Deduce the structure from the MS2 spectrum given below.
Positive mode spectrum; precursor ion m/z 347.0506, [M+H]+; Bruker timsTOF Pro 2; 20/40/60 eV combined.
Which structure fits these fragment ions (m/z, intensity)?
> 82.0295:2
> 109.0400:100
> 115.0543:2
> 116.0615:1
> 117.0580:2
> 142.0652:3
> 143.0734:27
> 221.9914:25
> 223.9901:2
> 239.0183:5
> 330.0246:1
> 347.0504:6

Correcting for [M+H]+, the parent compound comes out at 347.0506 - 1.0073 = 346.0433 Da.
Allowing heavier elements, C15H15BrN4O fits at +1.2 ppm (RDBE 10).
Fragment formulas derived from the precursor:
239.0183 C10H12BrN2+, loss of C5H4N2O
221.9914 C10H9BrN+, loss of C5H7N3O
143.0734 C10H9N+, loss of C5H7BrN3O
109.0400 C5H5N2O+, loss of C10H11BrN2
Candidate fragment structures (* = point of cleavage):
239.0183 *NCCc1c[nH]c2ccc(Br)cc12
221.9914 *CCc1c[nH]c2ccc(Br)cc12
143.0734 *CCc1c[nH]c2ccc(*)cc12
109.0400 *C(=O)c1cn[nH]c1C
Solution: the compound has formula C15H15BrN4O and SMILES Cc1[nH]ncc1C(=O)NCCc1c[nH]c2ccc(Br)cc12.
